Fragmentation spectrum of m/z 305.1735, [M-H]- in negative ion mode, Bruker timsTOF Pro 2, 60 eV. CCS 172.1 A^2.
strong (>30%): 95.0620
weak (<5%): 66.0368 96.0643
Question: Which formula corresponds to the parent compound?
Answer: C14H22N6O2
Question: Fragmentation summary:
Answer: 95.0620 C5H7N2-
Question: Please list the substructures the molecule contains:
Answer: urea, morpholine
Question: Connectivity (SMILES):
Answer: O=C(NCc1nnnn1CC1CC1)N1CCOCC1C1CC1
